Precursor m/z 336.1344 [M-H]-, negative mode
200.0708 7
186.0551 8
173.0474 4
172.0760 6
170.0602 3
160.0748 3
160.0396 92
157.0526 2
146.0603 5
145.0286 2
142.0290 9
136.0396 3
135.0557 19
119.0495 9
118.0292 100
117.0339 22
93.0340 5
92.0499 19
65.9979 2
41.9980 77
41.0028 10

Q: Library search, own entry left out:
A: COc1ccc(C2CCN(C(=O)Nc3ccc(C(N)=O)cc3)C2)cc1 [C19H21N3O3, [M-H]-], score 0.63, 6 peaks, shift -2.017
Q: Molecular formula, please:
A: C19H19N3O3
Q: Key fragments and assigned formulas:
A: 160.0396 C9H6NO2-; 142.0290 C9H4NO-; 135.0557 C7H7N2O-; 118.0292 C7H4NO-; 117.0339 C8H5O-; 92.0499 C6H6N-; 41.9980 CNO-; 41.0028 C2HO-
Q: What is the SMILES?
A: Cc1ccc(C(=O)NCCCNc2cc(=O)oc3ccccc23)cn1
Q: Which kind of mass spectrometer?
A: Orbitrap ID-X
Q: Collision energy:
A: 60% (normalized)
